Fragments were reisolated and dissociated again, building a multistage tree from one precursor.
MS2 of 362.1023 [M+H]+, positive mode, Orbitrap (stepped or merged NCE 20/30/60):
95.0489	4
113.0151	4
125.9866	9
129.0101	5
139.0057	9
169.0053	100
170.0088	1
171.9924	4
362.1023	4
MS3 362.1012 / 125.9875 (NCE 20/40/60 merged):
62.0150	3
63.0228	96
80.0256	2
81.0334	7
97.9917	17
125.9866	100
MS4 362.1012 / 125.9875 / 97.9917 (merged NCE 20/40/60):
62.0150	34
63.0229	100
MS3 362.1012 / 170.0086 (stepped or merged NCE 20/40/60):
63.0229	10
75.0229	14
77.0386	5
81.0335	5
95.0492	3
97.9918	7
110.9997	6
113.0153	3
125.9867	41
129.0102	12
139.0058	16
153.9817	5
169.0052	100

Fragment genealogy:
C16H17ClN5O3+, minus C10H14N5O2 gives C6H3ClO+, minus CO gives C5H3Cl+
Formula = C16H16ClN5O3
Smiles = COc1ccc(Cl)cc1C(=O)Nc1nnc(-c2ccnn2C(C)C)o1
